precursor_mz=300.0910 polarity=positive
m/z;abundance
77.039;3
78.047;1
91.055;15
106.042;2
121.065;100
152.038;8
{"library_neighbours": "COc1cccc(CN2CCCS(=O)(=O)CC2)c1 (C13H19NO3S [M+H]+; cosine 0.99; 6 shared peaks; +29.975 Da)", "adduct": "[M+H]+", "candidate_formulas": "C8H12F3N5O4 (-1.4 ppm), C13H17NO5S (+3.3 ppm), C11H20ClFNO3P (-5.4 ppm), C8H18ClN5O3S (+6.1 ppm), C14H18FNOS2 (+7.8 ppm); 35 CHNOPSFCl formulas within 10 ppm", "formula": "C13H17NO5S", "precursor_ion": "C13H18NO5S+", "diagnostic_ions": "91.055 = benzyl/tropylium; 77.039 = phenyl", "smiles": "O(C)c1cccc(CC(=O)NC2CS(=O)(=O)CC2O)c1", "instrument": "Bruker timsTOF Pro 2", "collision_energy": "40 eV", "ccs": "169.7"}
